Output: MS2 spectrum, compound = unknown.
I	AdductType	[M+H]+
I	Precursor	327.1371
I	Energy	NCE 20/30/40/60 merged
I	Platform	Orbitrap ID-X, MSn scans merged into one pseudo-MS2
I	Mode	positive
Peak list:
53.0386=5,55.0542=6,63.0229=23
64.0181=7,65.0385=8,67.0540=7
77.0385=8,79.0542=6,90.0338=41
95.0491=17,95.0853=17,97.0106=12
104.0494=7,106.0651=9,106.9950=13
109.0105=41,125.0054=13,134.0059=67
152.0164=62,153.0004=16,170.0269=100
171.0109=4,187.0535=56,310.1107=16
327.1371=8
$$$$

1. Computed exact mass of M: 326.1300
2. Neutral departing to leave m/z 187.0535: C8H12O2
3. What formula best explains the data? C15H22N2O4S
4. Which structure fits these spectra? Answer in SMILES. NS(=O)(=O)c1ccccc1CNC(=O)C(O)C1CCCCC1
